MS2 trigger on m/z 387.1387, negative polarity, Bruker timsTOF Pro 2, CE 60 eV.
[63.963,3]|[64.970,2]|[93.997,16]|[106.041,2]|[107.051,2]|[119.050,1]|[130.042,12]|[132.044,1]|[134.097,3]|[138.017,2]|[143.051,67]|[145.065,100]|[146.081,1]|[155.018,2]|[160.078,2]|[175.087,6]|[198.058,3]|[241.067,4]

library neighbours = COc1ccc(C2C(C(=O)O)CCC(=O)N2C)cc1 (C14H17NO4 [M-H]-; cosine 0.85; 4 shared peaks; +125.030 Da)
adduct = [M-H]-
formula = C20H24N2O4S
fragments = 145.065 C10H9O-; 143.051 C10H7O-; 93.997 CH4NO2S-
smiles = CNS(=O)(=O)c1cc(C(=O)NC2CCCc3c(O)cccc32)cc(C)c1C
